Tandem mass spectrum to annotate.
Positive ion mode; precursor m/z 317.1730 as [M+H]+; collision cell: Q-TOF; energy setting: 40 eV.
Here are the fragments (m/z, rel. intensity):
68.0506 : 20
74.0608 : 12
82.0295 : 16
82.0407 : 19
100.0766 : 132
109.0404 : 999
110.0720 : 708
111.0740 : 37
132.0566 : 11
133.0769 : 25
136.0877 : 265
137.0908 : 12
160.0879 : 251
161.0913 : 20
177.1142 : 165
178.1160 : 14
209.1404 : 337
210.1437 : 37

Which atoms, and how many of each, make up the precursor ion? C15H21N6O2+
What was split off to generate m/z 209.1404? C5H4N2O
Candidate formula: C15H20N6O2
Record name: 3-cyclopropyl-5-[(2S,4R)-4-methoxy-1-(5-methyl-1H-pyrazole-4-carbonyl)pyrrolidin-2-yl]-1H-1,2,4-triazole
Identify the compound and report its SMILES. COC1CC(c2nc(C3CC3)n[nH]2)N(C(=O)c2cn[nH]c2C)C1
